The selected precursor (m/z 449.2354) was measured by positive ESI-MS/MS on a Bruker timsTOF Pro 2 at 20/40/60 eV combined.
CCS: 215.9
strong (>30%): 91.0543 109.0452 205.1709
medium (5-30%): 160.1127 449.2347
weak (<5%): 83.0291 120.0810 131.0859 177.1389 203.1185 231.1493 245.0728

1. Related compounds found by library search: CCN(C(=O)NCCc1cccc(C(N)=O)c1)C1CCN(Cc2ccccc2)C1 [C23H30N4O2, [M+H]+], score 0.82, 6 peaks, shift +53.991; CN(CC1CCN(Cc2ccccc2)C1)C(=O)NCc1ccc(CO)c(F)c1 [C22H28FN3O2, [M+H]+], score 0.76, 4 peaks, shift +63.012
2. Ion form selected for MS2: [M+H]+
3. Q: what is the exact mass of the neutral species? 448.2275
4. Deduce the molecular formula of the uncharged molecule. C26H29FN4O2
5. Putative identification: 3-(1-benzylpyrrolidin-3-yl)-3-ethyl-1-{1-[(4-fluorophenyl)methyl]-2-oxo-1,2-dihydropyridin-3-yl}urea
6. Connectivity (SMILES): c1(F)ccc(Cn2cccc(NC(=O)N(CC)C3CCN(Cc4ccccc4)C3)c2=O)cc1
